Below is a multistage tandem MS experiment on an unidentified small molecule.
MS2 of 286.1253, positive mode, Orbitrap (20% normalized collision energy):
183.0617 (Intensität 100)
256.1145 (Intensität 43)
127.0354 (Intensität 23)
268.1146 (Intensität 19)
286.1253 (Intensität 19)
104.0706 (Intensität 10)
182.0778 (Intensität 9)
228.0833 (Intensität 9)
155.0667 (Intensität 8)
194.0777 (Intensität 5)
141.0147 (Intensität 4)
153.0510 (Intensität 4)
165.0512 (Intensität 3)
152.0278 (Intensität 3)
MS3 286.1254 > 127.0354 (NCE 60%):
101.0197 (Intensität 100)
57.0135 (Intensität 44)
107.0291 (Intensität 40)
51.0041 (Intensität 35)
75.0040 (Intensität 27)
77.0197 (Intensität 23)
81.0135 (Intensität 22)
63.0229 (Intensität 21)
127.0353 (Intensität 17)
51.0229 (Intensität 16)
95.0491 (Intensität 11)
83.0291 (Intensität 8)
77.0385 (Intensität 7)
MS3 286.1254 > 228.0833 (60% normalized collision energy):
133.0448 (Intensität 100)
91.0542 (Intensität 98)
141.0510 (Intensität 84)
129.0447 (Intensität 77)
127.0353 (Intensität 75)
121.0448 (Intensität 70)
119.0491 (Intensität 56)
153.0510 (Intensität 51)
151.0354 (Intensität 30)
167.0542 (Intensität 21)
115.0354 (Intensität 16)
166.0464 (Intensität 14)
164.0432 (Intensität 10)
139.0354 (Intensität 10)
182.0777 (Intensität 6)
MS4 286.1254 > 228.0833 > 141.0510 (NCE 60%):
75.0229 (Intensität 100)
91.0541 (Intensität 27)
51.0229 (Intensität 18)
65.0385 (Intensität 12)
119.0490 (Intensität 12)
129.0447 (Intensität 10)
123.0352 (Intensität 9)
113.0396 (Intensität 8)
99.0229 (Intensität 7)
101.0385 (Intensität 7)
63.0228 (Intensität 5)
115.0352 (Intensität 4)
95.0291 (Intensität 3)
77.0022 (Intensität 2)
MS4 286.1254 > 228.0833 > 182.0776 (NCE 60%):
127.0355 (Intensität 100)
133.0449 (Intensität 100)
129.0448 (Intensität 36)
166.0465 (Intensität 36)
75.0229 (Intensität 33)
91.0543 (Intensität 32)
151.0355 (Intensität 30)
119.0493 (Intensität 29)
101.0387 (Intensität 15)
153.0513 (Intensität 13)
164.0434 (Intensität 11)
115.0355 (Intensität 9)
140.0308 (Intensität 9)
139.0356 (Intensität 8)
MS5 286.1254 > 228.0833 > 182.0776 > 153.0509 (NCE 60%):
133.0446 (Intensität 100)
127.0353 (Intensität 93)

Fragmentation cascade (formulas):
C14H18F2NO3+ -(C7H13NO3)-> C7H5F2+
C14H18F2NO3+ -(C3H6O)-> C11H12F2NO2+ -(C3H5NO2)-> C8H7F2+
C14H18F2NO3+ -(C3H6O)-> C11H12F2NO2+ -(CH2O2)-> C10H10F2N+ -(CH3N)-> C9H7F2+
- Which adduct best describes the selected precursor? [M+H]+
- What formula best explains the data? C14H17F2NO3
- Connectivity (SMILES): CCOC(=O)CNC1CCOC1c1ccc(F)c(F)c1
